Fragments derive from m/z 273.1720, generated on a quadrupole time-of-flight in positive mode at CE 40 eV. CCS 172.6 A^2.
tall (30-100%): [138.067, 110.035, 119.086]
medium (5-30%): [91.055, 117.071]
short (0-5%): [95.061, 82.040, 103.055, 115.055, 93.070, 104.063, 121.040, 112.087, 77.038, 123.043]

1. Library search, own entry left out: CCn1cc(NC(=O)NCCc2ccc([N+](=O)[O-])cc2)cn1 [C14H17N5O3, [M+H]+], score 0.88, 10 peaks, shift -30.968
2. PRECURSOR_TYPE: [M+H]+
3. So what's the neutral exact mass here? 272.1637
4. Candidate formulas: C15H20N4O (+3.7 ppm), C15H28S2 (+5.4 ppm), C14H24O5 (+8.6 ppm), C8H17FN10 (+9.4 ppm); 11 CHNOPSFCl formulas within 10 ppm
5. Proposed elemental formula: C15H20N4O
6. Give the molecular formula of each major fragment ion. 138.067 C6H8N3O+; 119.086 C9H11+; 117.071 C9H9+; 110.035 C4H4N3O+; 95.061 C5H7N2+; 91.055 C7H7+; 82.040 C3H4N3+
7. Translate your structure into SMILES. CCc1ccccc1CNC(=O)Nc1cnn(CC)c1
